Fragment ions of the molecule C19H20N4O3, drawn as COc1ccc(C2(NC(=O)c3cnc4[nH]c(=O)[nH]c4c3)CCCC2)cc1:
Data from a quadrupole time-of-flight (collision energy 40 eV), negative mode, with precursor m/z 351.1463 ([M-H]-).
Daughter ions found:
HIGH [> 30 %]: m/z 133.0282	177.0421 [C7H5N4O2-]	351.1477 [C19H19N4O3-]
MID [5–30 %]: m/z 159.0309 [C7H3N4O-]	176.0337
